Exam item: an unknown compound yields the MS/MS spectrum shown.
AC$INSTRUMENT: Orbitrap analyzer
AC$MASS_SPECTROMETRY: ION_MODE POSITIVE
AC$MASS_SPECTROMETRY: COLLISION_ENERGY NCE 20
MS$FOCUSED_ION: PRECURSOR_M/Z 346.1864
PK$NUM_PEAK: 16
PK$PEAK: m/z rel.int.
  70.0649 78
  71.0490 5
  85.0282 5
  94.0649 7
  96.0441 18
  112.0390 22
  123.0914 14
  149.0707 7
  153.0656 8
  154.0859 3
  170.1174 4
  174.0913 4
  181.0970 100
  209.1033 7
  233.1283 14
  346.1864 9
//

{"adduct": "[M+H]+", "formula": "C17H23N5O3", "smiles": "CCOc1ccccc1NC(=O)N1CCC(n2cc(COC)nn2)C1"}
